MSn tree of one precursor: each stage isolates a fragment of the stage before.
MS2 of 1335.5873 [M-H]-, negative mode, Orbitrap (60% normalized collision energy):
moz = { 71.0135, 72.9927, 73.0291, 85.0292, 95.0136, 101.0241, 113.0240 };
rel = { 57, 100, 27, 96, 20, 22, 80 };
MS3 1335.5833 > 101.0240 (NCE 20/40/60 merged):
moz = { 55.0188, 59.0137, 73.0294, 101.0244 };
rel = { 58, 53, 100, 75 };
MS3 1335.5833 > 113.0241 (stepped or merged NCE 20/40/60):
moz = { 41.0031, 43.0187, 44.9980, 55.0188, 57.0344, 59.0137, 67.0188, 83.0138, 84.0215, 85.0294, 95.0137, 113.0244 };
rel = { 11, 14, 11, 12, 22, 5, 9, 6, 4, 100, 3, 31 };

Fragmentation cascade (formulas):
C62H95O31- -(C58H90O28)-> C4H5O3-
C62H95O31- -(C57H90O28)-> C5H5O3-
FORMULA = C62H96O31
CLASS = Terpene glycosides
NAME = Herniariasaponin 3
SMILES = CC(=O)OC1C(C)OC(OC(=O)C23CCC(C)(C)CC2C2=CCC4C5(C)CC(O)C(OC6OC(C(=O)O)C(O)C(O)C6O)C(C)(C(=O)O)C5CCC4(C)C2(C)CC3)C(OC2OC(C)C(O)C(OC3OC(CO)C(O)C(O)C3O)C2O)C1OC1OC(CO)C(O)C(O)C1O
